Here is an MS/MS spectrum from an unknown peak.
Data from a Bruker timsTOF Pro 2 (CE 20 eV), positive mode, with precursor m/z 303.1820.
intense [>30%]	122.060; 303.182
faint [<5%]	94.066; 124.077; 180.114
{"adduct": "[M+H]+", "formula": "C16H22N4O2", "smiles": "c1c(C2CN(Cc3ccc(OC)nc3)CC2CO)cnn1C", "name": "[(3S,4R)-1-[(6-methoxypyridin-3-yl)methyl]-4-(1-methyl-1H-pyrazol-4-yl)pyrrolidin-3-yl]methanol"}
